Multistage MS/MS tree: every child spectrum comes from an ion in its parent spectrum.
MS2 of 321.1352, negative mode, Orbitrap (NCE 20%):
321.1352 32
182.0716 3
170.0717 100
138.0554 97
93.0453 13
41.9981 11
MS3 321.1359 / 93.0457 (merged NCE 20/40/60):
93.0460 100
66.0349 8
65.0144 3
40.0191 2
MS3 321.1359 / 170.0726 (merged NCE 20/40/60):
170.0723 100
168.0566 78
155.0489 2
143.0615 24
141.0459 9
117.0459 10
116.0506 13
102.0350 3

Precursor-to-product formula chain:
C18H17N4O2-, minus C13H12N2O2 gives C5H5N2-
C18H17N4O2-, minus C8H9NO2 gives C10H8N3-
1. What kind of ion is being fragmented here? [M-H]-
2. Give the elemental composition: C18H18N4O2
3. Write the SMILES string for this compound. c1cncc(C2c3nc[nH]c3CCN2C(=O)c2cc(C)c(C)o2)c1
